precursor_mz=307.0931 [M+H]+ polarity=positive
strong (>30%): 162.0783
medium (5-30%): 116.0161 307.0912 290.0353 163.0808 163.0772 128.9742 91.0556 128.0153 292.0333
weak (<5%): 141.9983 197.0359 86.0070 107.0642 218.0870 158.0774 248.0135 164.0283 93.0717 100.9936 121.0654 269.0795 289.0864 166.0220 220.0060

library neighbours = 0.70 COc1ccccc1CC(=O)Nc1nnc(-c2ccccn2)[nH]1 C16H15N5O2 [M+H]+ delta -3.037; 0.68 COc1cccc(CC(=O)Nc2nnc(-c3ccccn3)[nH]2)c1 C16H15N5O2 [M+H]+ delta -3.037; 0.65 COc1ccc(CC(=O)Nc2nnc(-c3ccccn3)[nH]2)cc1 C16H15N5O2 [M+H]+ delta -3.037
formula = C12H16F2N2O3S
fragments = 158.0774 C8H10F2N+, 116.0161 C4H6NOS+
groups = amide; alcohol; methoxy
smiles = COc1cc(C(=O)NCC2(O)CCC(F)(F)CC2)sn1
instrument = Bruker timsTOF Pro 2
collision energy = 20/40 eV combined
ccs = 172.2
